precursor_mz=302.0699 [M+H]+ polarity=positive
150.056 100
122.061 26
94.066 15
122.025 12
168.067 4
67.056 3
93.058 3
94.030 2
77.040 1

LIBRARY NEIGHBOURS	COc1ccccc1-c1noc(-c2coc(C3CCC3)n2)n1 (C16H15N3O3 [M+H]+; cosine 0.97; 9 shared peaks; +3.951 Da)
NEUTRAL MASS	301.0618
CANDIDATE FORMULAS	C12H13ClFN3O3 (-1.1 ppm), C15H12ClN3O2 (+2.7 ppm), C13H17ClNO3P (-2.8 ppm); 48 CHNOPSFCl formulas within 10 ppm
FORMULA	C15H12ClN3O2
PRECURSOR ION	C15H13ClN3O2+
FRAGMENTS	122.061 C7H8NO+, 94.066 C6H8N+
GROUPS	benzene ring, aryl chloride
SMILES	Clc1cccc(-c2noc(-c3coc(C4CCC4)n3)n2)c1
NAME	3-(3-chlorophenyl)-5-(2-cyclobutyl-1,3-oxazol-4-yl)-1,2,4-oxadiazole
INSTRUMENT	Bruker timsTOF Pro 2
COLLISION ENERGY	40 eV
CCS	173.9
